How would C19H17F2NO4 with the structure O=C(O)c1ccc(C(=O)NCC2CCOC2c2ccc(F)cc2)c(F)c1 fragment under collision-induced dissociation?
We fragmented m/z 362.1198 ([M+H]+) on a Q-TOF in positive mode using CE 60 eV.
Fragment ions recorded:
over 30% | 167.015 146.053
5 to 30% | 139.020 133.045 109.045 83.029
up to 5% | 159.062 145.045 111.024
Collision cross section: 185.4
